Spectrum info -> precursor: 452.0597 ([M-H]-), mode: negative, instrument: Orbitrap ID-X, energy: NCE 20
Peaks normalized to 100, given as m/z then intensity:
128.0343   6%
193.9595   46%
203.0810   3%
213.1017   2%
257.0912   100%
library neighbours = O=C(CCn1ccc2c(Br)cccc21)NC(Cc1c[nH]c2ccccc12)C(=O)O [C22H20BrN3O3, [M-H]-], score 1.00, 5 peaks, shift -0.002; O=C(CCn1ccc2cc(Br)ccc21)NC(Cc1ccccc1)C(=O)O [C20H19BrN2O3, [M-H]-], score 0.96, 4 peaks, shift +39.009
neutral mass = 453.0688
formula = C22H20BrN3O3
precursor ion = C22H19BrN3O3-
smiles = O=C(CCn1ccc2ccc(Br)cc21)NC(Cc1c[nH]c2ccccc12)C(=O)O
